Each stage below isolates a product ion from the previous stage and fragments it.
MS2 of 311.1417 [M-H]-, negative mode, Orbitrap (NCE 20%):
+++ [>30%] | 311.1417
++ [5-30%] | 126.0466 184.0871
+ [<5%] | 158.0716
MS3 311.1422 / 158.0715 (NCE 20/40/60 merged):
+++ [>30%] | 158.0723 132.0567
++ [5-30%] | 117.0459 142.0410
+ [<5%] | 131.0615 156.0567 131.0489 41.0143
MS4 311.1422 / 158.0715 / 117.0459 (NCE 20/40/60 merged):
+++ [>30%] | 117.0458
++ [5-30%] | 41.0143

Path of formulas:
C16H16FN6-, minus C7H8FN3 gives C9H8N3-, minus C2H3N gives C7H5N2-
Formula	C16H17FN6
Smiles	Cc1ncnc(N2CCN(c3nc4ccccc4[nH]3)CC2)c1F
